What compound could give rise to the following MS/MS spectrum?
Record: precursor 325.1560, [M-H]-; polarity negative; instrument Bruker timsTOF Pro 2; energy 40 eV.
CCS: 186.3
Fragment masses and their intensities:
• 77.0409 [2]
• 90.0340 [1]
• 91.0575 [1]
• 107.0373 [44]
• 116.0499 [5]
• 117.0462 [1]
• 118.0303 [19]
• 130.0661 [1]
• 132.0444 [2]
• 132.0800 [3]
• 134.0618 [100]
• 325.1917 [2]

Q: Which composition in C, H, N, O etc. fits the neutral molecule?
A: C19H22N2O3
Q: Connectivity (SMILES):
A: C1CN(c2ccccc2OC)CCN1Cc1ccccc1C(=O)O
